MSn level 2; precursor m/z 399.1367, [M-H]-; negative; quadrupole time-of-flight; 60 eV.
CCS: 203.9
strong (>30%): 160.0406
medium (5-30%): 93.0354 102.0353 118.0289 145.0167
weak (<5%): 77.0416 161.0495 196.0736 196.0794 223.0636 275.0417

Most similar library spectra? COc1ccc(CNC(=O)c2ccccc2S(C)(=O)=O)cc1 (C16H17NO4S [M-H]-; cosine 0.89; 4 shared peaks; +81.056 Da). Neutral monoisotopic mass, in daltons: 400.1423. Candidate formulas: C10H25F4N6O2PS (+1.6 ppm), C19H23F3N2O2S (+1.9 ppm), C24H20N2O4 (+4.2 ppm), C18H31Cl2FO2S (+8.5 ppm), C23H23F2O2P (+9.0 ppm); 150 CHNOPSFCl formulas within 10 ppm. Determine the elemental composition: C24H20N2O4. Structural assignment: c1cccc(C(NC(=O)c2ccc3c(c2)C(=O)N(C)C3=O)c2ccccc2OC)c1.
